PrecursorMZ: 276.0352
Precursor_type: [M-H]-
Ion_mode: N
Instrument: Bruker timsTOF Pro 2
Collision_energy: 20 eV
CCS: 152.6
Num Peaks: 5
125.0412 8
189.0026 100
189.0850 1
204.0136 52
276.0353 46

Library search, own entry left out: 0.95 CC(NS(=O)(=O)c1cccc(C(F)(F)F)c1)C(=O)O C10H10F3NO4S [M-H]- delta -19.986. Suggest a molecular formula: C10H12FNO5S. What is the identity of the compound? (2R)-2-(4-fluoro-3-methoxybenzenesulfonamido)propanoic acid. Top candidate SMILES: COc1cc(S(=O)(=O)NC(C)C(=O)O)ccc1F.
